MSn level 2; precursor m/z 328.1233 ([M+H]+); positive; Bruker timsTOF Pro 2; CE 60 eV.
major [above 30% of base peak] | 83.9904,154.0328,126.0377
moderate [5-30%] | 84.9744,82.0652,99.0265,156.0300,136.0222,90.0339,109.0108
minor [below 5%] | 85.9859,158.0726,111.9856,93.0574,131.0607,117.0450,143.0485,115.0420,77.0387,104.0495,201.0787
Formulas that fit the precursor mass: C16H17N5OS (+2.0 ppm), C12H22FNO6S (+2.6 ppm), C18H15F2N3O (-7.0 ppm); 50 CHNOPSFCl formulas within 10 ppm
From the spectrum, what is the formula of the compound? C16H17N5OS
Assigned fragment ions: 158.0726 C9H8N3+; 154.0328 C7H8NOS+; 136.0222 C7H6NS+; 126.0377 C6H8NS+; 111.9856 C4H2NOS+; 109.0108 C6H5S+; 90.0339 C6H4N+; 83.9904 C3H2NS+
Predicted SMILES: CC(C)c1nc(C(=O)Nc2cccc(-c3ncn(C)n3)c2)cs1
